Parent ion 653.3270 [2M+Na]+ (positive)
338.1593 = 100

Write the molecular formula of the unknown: C16H21N5O2
What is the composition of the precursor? C32H42N10NaO4+
Please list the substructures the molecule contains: urea, benzene ring, morpholine
Compound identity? 3-ethyl-N-[(1-phenyl-1H-1,2,3-triazol-4-yl)methyl]morpholine-4-carboxamide
Tentative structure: CCC1COCCN1C(=O)NCc1cn(-c2ccccc2)nn1
Instrument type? Bruker timsTOF Pro 2
Which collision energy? 40 eV
Collision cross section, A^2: 259.5
